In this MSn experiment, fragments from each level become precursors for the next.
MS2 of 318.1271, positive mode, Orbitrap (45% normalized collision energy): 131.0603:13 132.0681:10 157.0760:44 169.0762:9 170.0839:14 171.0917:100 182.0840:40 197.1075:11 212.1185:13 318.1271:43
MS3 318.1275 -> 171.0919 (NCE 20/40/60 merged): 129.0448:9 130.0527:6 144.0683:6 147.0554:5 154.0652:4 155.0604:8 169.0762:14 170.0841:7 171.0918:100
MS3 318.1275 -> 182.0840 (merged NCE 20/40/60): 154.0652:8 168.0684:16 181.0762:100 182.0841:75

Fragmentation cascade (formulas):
C16H20N3O2S+ -(C5H9NO2S)-> C11H11N2+
C16H20N3O2S+ -(C4H10NO2S)-> C12H10N2+
Question: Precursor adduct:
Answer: [M+H]+
Question: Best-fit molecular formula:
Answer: C16H19N3O2S
Question: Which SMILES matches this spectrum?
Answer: O=S(=O)(C1CC1)N1CCC(c2ccc3cccnc3n2)CC1
